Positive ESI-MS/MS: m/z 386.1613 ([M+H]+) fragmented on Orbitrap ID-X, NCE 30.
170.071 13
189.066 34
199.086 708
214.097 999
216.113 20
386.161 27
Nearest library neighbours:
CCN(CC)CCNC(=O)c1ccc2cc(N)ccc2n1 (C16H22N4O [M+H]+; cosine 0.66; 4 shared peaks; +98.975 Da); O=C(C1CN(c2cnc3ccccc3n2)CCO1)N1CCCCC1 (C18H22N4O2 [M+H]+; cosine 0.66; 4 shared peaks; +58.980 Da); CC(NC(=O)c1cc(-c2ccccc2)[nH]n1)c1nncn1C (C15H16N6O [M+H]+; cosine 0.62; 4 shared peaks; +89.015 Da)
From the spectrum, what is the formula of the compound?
C22H19N5O2
RDB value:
16
Report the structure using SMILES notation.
n1[nH]c(C(=O)NCCn2nc(-c3ccccc3)ccc2=O)cc1-c1ccccc1
